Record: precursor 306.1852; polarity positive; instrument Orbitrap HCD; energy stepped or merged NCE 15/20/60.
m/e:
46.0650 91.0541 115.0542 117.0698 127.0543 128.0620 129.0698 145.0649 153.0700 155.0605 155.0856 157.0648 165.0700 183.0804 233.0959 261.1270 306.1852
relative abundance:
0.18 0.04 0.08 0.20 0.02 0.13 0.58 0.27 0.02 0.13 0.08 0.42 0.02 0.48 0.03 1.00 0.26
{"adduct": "[M+H]+", "formula": "C21H23NO", "class": "Benzenoids / Naphthalenes", "smiles": "CN(C)C(CCOc1cccc2ccccc12)c1ccccc1", "name": "Dapoxetine"}
